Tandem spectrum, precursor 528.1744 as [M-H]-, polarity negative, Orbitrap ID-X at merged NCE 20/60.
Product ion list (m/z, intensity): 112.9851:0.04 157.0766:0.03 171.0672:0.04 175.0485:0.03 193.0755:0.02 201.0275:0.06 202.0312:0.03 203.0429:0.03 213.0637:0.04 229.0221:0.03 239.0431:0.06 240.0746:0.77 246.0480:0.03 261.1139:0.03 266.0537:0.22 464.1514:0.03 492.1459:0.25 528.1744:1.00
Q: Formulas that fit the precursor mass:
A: C16H31N7O11S (+2.7 ppm), C23H36N3O5PS2 (-3.3 ppm), C28H22F3N7O (-4.0 ppm); 219 CHNOPSFCl formulas within 5 ppm
Q: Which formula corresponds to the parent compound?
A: C28H22F3N7O
Q: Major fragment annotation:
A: 261.1139 C16H13N4-; 240.0746 C11H9F3N3-; 213.0637 C10H8F3N2-; 201.0275 C11H3F2N2-; 171.0672 C9H7N4-
Q: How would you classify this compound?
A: Benzenoids > Benzene and substituted derivatives > Anilides
Q: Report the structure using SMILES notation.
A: Cc1cn(-c2cc(NC(=O)c3ccc(C)c(Nc4nccc(-c5cccnc5)n4)c3)cc(C(F)(F)F)c2)cn1
Q: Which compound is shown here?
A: Nilotinib
